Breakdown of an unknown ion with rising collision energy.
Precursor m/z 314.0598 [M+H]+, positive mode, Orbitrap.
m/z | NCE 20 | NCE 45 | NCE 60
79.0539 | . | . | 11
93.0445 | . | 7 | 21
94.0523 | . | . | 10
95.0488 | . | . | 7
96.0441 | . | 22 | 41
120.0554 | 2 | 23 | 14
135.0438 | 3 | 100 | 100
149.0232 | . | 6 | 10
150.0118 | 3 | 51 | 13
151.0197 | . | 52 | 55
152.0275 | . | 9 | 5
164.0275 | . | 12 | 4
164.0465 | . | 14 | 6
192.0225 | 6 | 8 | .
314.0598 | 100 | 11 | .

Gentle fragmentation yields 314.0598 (C15H12N3O3S+) as the main ion, while stronger fragmentation makes 135.0438 (C8H7O2+) the main ion.
{"formula": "C15H11N3O3S", "smiles": "O=C(CSc1nnc2ccccn12)c1ccc2c(c1)OCO2"}
